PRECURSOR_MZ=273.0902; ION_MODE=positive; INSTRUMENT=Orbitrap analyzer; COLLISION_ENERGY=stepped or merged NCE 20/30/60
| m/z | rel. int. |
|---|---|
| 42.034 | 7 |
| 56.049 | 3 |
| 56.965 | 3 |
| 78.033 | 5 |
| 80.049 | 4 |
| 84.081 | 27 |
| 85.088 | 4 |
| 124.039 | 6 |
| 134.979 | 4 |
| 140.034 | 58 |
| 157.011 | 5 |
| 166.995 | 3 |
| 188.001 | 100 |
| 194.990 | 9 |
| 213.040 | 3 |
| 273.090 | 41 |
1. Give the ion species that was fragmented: [M+H]+
2. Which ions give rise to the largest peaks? 188.001 C6H6NO4S+; 84.081 C5H10N+; 42.034 C2H4N+
3. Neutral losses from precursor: C5H11N (piperidine) to 188.001
4. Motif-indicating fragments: 84.081 = tetrahydropyridinium (piperidine type)
5. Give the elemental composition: C11H16N2O4S
6. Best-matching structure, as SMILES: Cn1cc(S(=O)(=O)N2CCCCC2)cc1C(=O)O
